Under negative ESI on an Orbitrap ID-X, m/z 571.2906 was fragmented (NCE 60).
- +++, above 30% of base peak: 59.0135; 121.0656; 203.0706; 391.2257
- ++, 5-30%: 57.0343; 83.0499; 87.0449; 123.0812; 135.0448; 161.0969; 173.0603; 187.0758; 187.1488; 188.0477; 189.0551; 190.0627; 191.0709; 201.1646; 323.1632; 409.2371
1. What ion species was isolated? [M+HCOO]-
2. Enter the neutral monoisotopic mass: 526.2931
3. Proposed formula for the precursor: C32H43O9-
4. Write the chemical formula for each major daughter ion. 203.0706 C12H11O3-; 121.0656 C8H9O-; 59.0135 C2H3O2-
5. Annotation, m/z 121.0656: C8H9O-
6. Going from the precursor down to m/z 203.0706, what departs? C20H32O6
7. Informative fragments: 59.0135 = acetate or sugar cross-ring ion
8. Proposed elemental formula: C31H42O7
9. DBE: 11
10. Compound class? Steroids and steroid derivatives / Steroid esters
11. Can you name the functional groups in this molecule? carboxylic acid; ester; ketone; alcohol; steroid-type tetracycle; prenyl
12. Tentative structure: CC(C)=CCCC(C(=O)O)=C1C(OC(C)=O)CC2(C)C1CCC1C3(C)C=CC(=O)C(C)C3C(O)C(=O)C12C
13. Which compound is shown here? Helvolinic acid
